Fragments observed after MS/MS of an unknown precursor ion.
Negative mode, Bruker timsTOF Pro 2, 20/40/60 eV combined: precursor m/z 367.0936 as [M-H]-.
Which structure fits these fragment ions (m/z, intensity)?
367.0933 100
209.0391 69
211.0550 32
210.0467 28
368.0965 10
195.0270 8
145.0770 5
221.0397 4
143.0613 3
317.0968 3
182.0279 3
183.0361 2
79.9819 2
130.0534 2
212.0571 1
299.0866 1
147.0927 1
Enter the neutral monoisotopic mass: 368.1006
Looking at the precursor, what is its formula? C17H17F2N2O3S-
Identify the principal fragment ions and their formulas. 317.0968 C16H17N2O3S-; 210.0467 C9H10N2O2S-; 209.0391 C9H9N2O2S-
Which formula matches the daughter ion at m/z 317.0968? C16H17N2O3S-
Loss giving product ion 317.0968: CF2
MolecularFormula: C17H18F2N2O3S
IHD? 9
Predicted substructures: aniline nitrogen; sulfonamide; benzene ring
What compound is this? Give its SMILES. NS(=O)(=O)c1ccc2c(c1)N(Cc1ccc(OC(F)F)cc1)CCC2
What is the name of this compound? 1-{[4-(difluoromethoxy)phenyl]methyl}-1,2,3,4-tetrahydroquinoline-7-sulfonamide
